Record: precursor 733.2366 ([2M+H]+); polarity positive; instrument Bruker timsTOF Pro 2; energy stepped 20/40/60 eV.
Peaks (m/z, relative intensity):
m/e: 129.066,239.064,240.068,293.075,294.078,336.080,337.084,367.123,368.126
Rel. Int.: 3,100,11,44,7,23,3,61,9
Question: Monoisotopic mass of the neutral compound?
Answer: 366.1150
Question: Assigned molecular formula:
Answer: C19H18N4O2S
Question: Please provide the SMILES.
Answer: CNC(=O)NC(=O)CCSc1nnc(-c2ccccc2)c2ccccc12
